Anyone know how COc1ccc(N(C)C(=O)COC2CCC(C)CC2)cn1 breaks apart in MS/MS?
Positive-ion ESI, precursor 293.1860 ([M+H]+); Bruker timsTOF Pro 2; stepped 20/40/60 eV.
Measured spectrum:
# M/Z, Height, label
124.065, 22, C6H8N2O+
126.056, 10, C6H8NO2+
139.087, 19, C7H11N2O+
164.059, 21, C8H8N2O2+
179.082, 10, C9H11N2O2+
197.093, 56, C9H13N2O3+
293.187, 100, C16H25N2O3+
